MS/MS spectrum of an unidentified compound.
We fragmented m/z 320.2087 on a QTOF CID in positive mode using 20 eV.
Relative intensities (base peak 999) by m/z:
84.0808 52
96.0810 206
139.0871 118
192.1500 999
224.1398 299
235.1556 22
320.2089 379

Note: [M+H]+ assumed; M = 320.2087 - 1.0073 = 319.2014 Da.
Candidates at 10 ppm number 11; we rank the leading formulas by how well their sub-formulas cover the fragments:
C16H25N5O2 +1.9 ppm, 100%
C14H24F3N5 +9.5 ppm, 82%
C11H23F2N9 -9.5 ppm, 81%
m/z 224.1398 fits C11H18N3O2+ from C16H25N5O2 but has no sub-formula in C14H24F3N5.
Fragment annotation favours C16H25N5O2, with a +1.9 ppm error and RDBE of 7.
With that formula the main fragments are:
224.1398 C11H18N3O2+, loss of C5H8N2
192.1500 C11H18N3+, loss of C5H8N2O2
96.0810 C6H10N+, loss of C10H16N4O2
84.0808 C5H10N+, loss of C11H16N4O2
Substructure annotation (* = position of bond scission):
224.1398 *CC1CCCN1Cc1nc(CCOC)no1
192.1500 *CN1CCCC1Cn1nc(C)cc1C
96.0810 *CC1CCCN1C*
The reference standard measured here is 5-({2-[(3,5-dimethyl-1H-pyrazol-1-yl)methyl]pyrrolidin-1-yl}methyl)-3-(2-methoxyethyl)-1,2,4-oxadiazole, C16H25N5O2, COCCc1noc(CN2CCCC2Cn2nc(C)cc2C)n1.
